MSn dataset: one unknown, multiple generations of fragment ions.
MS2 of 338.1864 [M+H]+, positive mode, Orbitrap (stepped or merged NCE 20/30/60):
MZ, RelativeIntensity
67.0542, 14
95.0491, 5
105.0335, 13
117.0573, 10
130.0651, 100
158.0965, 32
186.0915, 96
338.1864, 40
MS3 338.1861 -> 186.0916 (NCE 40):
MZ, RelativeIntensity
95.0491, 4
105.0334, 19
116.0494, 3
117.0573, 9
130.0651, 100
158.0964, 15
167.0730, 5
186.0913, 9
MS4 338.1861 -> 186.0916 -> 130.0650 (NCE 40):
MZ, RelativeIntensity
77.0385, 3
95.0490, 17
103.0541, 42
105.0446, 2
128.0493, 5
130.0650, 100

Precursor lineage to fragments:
C20H24N3O2+ -(C8H12N2O)-> C12H12NO+ -(C3H4O)-> C9H8N+
{"formula": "C20H23N3O2", "smiles": "CN(CCCc1cc(-c2ccccc2)no1)C(=O)C1(C#N)CCCC1"}
